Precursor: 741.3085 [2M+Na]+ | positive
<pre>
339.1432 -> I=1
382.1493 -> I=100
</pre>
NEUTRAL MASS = 359.1594
FORMULA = C17H21N5O4
PRECURSOR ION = C34H42N10NaO8+
GROUPS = amide; pyridine; pyrrolidine
SMILES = CNC(=O)C12CCOCC1CN(C(=O)Cn1nc3ccccn3c1=O)C2
INSTRUMENT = Bruker timsTOF Pro 2
COLLISION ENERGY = 60 eV
CCS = 257.4
